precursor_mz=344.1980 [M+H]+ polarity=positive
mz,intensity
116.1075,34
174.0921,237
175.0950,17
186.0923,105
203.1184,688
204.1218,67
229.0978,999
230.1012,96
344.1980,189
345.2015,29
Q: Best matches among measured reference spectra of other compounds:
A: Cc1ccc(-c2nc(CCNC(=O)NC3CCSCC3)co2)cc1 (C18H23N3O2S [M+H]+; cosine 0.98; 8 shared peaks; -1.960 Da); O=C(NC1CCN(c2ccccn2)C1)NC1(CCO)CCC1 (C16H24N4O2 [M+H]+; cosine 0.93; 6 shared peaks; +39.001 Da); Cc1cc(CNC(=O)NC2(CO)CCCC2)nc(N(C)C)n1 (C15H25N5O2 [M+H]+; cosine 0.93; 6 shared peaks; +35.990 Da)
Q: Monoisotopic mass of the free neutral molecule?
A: 343.1896
Q: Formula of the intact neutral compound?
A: C19H25N3O3
Q: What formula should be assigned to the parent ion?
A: C19H26N3O3+
Q: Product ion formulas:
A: 229.0978 C13H13N2O2+, 203.1184 C12H15N2O+, 186.0923 C12H12NO+, 174.0921 C11H12NO+, 116.1075 C6H14NO+
Q: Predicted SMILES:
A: Cc1ccc(-c2nc(CCNC(=O)NC3CCC(O)CC3)co2)cc1
Q: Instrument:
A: Bruker timsTOF Pro 2
Q: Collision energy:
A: 20 eV
Q: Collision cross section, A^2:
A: 188.2
